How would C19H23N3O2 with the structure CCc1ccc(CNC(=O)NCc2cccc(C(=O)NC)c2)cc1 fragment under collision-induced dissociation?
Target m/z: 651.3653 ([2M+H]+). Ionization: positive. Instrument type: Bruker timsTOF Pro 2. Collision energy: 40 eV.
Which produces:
mz:91.0533 | y:0.03 | label:C7H7+; mz:119.0858 | y:1.00 | label:C9H11+; mz:136.1128 | y:0.03 | label:C9H14N+; mz:177.0649 | y:0.03 | label:C9H9N2O2+; mz:191.0819 | y:0.08 | label:C10H11N2O2+; mz:208.1085 | y:0.20 | label:C10H14N3O2+; mz:295.1443 | y:0.03 | label:C18H19N2O2+; mz:326.1870 | y:0.09 | label:C19H24N3O2+
Collision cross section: 243.8
